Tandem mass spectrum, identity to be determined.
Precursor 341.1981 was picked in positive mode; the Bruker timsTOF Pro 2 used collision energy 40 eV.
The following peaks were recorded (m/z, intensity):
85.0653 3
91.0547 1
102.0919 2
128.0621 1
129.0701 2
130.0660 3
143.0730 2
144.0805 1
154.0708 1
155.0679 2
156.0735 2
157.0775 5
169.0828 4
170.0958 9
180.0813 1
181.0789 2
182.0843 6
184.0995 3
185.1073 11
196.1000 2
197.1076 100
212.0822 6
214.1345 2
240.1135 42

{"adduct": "[M+H]+", "neutral_mass": "340.1899", "fragments": "240.1135 C14H14N3O+, 197.1076 C13H13N2+, 185.1073 C12H13N2+", "formula": "C19H24N4O2", "groups": "urea, benzene ring, pyrazole", "name": "3-{[4-(3-cyclopropyl-1H-pyrazol-1-yl)phenyl]methyl}-1-[(3S)-oxan-3-yl]urea", "smiles": "O=C(NCc1ccc(-n2ccc(C3CC3)n2)cc1)NC1CCCOC1"}
